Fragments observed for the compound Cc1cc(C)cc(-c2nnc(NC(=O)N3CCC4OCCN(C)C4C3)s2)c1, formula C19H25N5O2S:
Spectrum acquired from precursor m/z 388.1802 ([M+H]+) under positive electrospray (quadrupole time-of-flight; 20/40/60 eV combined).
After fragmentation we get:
[69.009, 3](C2HN2O+) [82.065, 3](C5H8N+) [84.081, 6](C5H10N+) [88.076, 8](C4H10NO+) [105.070, 5](C8H9+) [116.050, 2] [128.107, 9](C7H14NO+) [131.073, 9]
[132.081, 21] [157.134, 100](C8H17N2O+) [164.054, 2] [173.071, 3] [183.113, 3](C9H15N2O2+) [232.054, 53](C11H10N3OS+) [234.051, 3] [388.180, 10](C19H26N5O2S+)
CCS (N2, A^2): 206.5
